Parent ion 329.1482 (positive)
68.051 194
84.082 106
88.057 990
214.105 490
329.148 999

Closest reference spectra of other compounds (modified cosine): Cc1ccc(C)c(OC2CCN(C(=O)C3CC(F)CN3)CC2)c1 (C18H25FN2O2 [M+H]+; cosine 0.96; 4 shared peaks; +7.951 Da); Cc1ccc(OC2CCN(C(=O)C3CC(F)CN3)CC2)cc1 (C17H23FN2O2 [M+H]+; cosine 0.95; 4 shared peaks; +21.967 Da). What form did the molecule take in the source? [M+H]+. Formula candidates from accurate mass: C18H23ClF2O (+1.1 ppm), C9H19F3N8S (+1.1 ppm), C14H24F3O3P (-1.8 ppm), C16H19F3N2O2 (+3.2 ppm), C21H22ClF (+4.6 ppm); 49 CHNOPSFCl formulas within 10 ppm. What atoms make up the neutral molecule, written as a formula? C16H19F3N2O2. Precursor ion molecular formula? C16H20F3N2O2+. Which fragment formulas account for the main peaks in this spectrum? 88.057 C4H7FN+, 84.082 C5H10N+, 68.051 C4H6N+. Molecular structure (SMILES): O=C(C1CC(F)CN1)N1CCC(Oc2ccc(F)cc2F)CC1. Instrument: Bruker timsTOF Pro 2. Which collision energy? 20/40/60 eV combined.
